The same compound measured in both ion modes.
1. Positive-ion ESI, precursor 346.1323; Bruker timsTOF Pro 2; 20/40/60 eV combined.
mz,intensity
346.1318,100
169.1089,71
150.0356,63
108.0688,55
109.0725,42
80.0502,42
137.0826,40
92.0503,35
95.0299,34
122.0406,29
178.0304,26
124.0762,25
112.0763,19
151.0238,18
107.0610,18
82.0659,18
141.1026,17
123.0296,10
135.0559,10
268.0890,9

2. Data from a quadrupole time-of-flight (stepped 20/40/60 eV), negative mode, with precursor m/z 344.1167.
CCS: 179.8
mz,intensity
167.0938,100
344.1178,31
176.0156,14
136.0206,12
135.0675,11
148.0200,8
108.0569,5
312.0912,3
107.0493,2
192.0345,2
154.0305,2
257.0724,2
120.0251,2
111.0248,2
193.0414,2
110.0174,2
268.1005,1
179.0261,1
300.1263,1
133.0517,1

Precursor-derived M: 345.1250 from 346.1323 as [M+H]+; 345.1240 from 344.1167 as [M-H]-.
So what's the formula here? C16H16FN5O3. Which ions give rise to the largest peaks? from the [M+H]+ precursor, 178.0304 C9H5FNO2+; 169.1089 C7H13N4O+; 150.0356 C8H5FNO+; 137.0826 C6H9N4+; 122.0406 C7H5FN+. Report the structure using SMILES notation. COC1CN(C(=O)Cc2noc3ccc(F)cc23)CC1c1c[nH]nn1.
